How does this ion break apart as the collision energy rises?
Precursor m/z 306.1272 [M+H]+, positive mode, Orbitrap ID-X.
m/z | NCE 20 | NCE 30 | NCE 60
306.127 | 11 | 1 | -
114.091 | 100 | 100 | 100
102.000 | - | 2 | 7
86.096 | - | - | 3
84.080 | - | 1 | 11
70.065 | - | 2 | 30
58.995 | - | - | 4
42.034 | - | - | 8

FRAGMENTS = 114.091 C6H12NO+; 84.080 C5H10N+; 70.065 C4H8N+
FORMULA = C15H19N3O2S
SMILES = Cc1ccc(-c2nnc(SCCN3CCOCC3)o2)cc1
